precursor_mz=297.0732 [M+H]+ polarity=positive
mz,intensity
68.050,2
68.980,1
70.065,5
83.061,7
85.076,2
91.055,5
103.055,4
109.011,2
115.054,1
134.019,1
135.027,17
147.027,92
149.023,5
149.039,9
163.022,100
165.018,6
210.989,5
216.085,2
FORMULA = C13H16N2O2S2
PRECURSOR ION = C13H17N2O2S2+
SMILES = Cc1sc2ccccc2c1S(=O)(=O)N1CCC(N)C1
NAME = 1-[(2-methyl-1-benzothiophen-3-yl)sulfonyl]pyrrolidin-3-amine
INSTRUMENT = Bruker timsTOF Pro 2
COLLISION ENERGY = 40 eV
CCS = 168.6
